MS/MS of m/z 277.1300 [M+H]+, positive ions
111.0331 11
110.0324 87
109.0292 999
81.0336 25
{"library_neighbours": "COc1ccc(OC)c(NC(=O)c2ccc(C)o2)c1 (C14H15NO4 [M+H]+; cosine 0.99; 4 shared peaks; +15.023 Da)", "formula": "C13H16N4O3", "fragments": "109.0292 C6H5O2+", "smiles": "C1CCN(C(=O)c2ccoc2C)CC1c1nnc(N)o1", "instrument": "Bruker timsTOF Pro 2", "collision_energy": "60 eV", "ccs": "158.7"}
